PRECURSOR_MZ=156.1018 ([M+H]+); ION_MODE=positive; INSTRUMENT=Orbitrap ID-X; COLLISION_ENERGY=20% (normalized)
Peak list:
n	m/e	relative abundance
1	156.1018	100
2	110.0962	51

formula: C8H13NO2
fragments: 110.0962 C7H12N+
smiles: O=C(O)C12CCCN1CCC2
